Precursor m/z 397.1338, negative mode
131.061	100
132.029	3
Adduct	[M-H]-
Neutral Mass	398.1413
Formula	C20H22N4O3S
Fragments	131.061 C8H7N2-
Smiles	C1CCN(c2ccc(C(=O)NCCn3c(C)nc4ccccc43)cc2)S1(=O)=O
Instrument	Bruker timsTOF Pro 2
Collision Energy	40 eV
Ccs	216.6
